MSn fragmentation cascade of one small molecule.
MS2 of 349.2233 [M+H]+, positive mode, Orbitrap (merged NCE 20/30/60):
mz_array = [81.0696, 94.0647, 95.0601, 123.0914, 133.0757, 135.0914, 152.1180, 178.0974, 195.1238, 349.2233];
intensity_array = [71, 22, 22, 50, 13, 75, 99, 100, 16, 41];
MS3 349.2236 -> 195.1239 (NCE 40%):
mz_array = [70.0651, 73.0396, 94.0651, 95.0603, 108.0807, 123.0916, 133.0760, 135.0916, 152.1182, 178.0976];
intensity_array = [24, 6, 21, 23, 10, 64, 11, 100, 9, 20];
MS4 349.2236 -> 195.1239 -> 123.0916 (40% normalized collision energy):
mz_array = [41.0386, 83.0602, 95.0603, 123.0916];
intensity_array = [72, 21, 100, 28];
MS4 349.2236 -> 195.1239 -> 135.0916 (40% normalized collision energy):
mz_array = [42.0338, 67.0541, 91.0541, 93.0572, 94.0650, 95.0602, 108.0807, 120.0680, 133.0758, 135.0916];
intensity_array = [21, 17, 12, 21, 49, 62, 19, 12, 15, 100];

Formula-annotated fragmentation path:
C18H29N4O3+ -(C9H14O2)-> C9H15N4O+ -(C2H4N2O)-> C7H11N2+
C18H29N4O3+ -(C9H14O2)-> C9H15N4O+ -(CH4N2O)-> C8H11N2+
{"formula": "C18H28N4O3", "smiles": "CCOC(=O)C1CCC(NC(=O)N2CCC(c3cnn(C)c3)C2)CC1"}
